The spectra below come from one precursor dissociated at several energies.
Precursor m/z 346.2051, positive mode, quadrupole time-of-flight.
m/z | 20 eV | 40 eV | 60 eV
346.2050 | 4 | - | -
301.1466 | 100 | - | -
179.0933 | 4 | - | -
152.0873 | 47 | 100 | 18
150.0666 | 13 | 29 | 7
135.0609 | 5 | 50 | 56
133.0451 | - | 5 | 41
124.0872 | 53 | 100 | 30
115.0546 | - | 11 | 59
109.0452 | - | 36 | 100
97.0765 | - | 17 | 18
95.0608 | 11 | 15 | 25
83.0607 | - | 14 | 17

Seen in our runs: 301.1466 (C16H18FN4O+) tops the low-energy scan, 109.0452 (C7H6F+) tops the high-energy scan.
What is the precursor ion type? [M+H]+
Which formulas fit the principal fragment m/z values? 301.1466 C16H18FN4O+; 152.0873 C9H11FN+; 150.0666 C7H8N3O+; 135.0609 C9H8F+; 133.0451 C9H6F+; 124.0872 C6H10N3+; 115.0546 C9H7+; 109.0452 C7H6F+
Determine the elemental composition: C18H24FN5O
Propose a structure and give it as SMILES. CN(C)C(CNC(=O)NC1CC1c1cccc(F)c1)c1cnn(C)c1
Which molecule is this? 1-[2-(dimethylamino)-2-(1-methyl-1H-pyrazol-4-yl)ethyl]-3-[2-(3-fluorophenyl)cyclopropyl]urea
